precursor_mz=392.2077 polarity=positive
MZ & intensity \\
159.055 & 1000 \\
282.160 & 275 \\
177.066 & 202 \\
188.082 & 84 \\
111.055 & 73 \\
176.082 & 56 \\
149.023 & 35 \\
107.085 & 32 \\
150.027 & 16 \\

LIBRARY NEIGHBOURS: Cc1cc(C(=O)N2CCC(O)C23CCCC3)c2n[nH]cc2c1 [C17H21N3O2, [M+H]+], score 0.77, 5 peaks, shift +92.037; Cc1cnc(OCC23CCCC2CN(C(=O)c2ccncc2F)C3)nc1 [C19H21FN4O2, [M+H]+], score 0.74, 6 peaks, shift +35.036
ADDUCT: [M+H]+
CANDIDATE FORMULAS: C22H25N5O2 (-1.0 ppm), C13H27FN9O2P (-1.3 ppm), C18H34Cl2F3N (-4.1 ppm); 31 CHNOPSFCl formulas within 5 ppm
FORMULA: C22H25N5O2
FRAGMENTS: 282.160 C17H20N3O+, 188.082 C10H10N3O+, 176.082 C9H10N3O+, 159.055 C9H7N2O+, 111.055 C5H7N2O+, 107.085 C8H11+
NAME: 3-(3a-{[(5-methylpyrimidin-2-yl)oxy]methyl}-octahydrocyclopenta[c]pyrrole-2-carbonyl)-1-methyl-1H-indazole
SMILES: Cc1cnc(OCC23CCCC2CN(C(=O)c2nn(C)c4ccccc24)C3)nc1
INSTRUMENT: Orbitrap ID-X
COLLISION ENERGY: NCE 30
